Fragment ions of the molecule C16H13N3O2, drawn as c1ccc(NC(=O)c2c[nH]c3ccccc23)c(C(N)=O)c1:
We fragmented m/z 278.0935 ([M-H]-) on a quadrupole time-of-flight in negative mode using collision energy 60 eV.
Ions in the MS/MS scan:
92.0503 , 100 C6H6N- | 116.0513 , 521 C8H6N- | 117.0461 , 999 C7H5N2- | 135.0557 , 40 C7H7N2O- | 141.0455 , 51 C9H5N2-
CCS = 165.8
